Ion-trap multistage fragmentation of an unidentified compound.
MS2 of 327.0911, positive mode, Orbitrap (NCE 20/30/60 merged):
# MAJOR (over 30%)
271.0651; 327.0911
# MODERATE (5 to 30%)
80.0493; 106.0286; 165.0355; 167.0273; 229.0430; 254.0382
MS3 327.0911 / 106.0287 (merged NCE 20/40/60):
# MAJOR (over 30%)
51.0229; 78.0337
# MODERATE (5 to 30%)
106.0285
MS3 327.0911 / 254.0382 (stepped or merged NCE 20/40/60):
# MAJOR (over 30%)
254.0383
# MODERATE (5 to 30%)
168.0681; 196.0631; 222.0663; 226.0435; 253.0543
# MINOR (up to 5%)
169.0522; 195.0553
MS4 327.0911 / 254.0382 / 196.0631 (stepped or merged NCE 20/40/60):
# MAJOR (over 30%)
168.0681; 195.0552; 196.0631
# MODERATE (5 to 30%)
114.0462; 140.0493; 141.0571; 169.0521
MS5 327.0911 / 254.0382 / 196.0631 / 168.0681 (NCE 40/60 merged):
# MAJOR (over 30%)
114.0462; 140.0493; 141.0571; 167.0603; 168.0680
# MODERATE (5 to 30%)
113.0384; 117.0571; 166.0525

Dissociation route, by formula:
C16H15N4O2S+, minus C10H11N3OS gives C6H4NO+
C16H15N4O2S+, minus C3H7NO gives C13H8N3OS+
Question: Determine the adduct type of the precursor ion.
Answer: [M+H]+
Question: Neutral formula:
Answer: C16H14N4O2S
Question: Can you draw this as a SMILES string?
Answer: CCC(=O)Nc1nc2ccc(NC(=O)c3cccnc3)cc2s1
